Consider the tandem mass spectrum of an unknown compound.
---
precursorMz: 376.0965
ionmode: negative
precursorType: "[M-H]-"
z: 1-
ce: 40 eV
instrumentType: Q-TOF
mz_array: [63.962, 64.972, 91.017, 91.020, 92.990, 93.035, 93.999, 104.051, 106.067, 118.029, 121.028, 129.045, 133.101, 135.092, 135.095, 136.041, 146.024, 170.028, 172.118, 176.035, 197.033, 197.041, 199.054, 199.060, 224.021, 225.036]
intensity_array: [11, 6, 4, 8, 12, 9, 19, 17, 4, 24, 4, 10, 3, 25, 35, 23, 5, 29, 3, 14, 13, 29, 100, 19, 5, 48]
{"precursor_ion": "C17H18N3O5S-", "formula": "C17H19N3O5S", "groups": "sulfonamide, urea, benzene ring", "smiles": "CNS(=O)(=O)c1cccc(CNC(=O)NCc2ccc3c(c2)OCO3)c1"}
